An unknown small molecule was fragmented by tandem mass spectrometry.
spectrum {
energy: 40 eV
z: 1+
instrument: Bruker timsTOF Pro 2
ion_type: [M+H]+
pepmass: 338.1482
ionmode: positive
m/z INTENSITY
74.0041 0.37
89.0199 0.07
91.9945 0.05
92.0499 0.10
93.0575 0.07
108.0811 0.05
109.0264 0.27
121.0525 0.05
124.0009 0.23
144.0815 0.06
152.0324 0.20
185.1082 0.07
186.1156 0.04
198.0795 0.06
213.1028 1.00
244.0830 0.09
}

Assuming [M+H]+, subtracting the adduct gives 338.1482 - 1.0073 = 337.1409 Da for the neutral.
How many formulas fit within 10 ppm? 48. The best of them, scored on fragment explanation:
C12H16FN9O2 -0.5 ppm, 87%
C17H18F3N3O +2.2 ppm, 100%
C15H23F3NO2P -2.7 ppm, 92%
C7H16F5N9O +3.3 ppm, 86%
C11H20FN5O6 +3.4 ppm, 82%
Best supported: C17H18F3N3O, mass error +2.2 ppm, RDBE 9.
Major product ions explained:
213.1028 C13H13N2O+, loss of C4H6F3N
152.0324 C5H5F3NO+, loss of C12H14N2
124.0009 C3HF3NO+, loss of C14H18N2
109.0264 C4H4F3+, loss of C13H15N3O
92.0499 C6H6N+, loss of C11H13F3N2O
Assigned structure Cc1cc(C(=O)N2CCC2C(F)(F)F)c(C)n1Cc1ccncc1; molecular formula C17H18F3N3O.
